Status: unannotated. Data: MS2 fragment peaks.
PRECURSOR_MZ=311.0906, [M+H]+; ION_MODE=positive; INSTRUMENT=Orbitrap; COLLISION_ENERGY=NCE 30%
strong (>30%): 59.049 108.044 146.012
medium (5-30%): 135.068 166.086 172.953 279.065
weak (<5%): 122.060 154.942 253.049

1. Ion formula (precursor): C13H16ClN4O3+
2. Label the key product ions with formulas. 279.065 C12H12ClN4O2+, 166.086 C9H12NO2+, 146.012 C4H5ClN3O+, 108.044 C6H6NO+, 59.049 C3H7O+
3. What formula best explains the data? C13H15ClN4O3
4. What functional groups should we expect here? methoxy; aniline nitrogen; pyridine; aryl chloride
5. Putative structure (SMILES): COCCOc1ccc(CNc2cn[nH]c(=O)c2Cl)cn1
